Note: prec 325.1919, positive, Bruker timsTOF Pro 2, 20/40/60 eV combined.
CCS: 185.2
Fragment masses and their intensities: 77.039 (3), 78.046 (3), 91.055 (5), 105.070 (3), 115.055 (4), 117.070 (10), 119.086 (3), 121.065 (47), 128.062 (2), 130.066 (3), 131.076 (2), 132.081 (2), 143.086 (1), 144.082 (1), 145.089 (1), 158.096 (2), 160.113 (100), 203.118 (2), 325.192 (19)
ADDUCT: [M+H]+
FORMULA: C20H24N2O2
SMILES: C1c2ccccc2CCN1C(C)C(=O)NCc1ccc(OC)cc1
